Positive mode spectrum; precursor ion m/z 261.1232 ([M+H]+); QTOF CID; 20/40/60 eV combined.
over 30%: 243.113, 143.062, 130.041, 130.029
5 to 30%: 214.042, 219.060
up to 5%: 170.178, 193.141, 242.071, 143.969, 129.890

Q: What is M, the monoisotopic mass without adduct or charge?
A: 260.1161
Q: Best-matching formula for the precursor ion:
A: C14H17N2O3+
Q: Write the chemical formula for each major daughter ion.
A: 243.113 C14H15N2O2+; 143.062 C9H7N2+; 130.029 C8H4NO+
Q: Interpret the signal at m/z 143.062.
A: C9H7N2+
Q: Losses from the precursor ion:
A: H2O (water) to 243.113
Q: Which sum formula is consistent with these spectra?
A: C14H16N2O3
Q: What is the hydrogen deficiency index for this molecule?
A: 8
Q: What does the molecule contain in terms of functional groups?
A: amide, alcohol, methoxy, nitrile, benzene ring, pyrrolidine
Q: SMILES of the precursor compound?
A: C1C(OC)CN(C(=O)c2cccc(C#N)c2)C1CO
Q: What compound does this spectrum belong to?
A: 3-[(2S,4S)-2-(hydroxymethyl)-4-methoxypyrrolidine-1-carbonyl]benzonitrile
